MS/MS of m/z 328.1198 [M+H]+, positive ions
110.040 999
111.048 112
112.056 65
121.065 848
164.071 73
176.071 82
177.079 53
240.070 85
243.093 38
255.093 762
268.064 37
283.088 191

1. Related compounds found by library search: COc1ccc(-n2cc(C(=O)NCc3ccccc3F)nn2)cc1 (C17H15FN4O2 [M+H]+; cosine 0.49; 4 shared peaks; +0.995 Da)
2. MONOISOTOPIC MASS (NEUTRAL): 327.1132
3. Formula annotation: C16H14FN5O2
4. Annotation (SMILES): COc1cccc(CNC(=O)c2nnn(-c3ccc(F)cc3)n2)c1
5. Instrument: Orbitrap ID-X
6. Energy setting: NCE 20
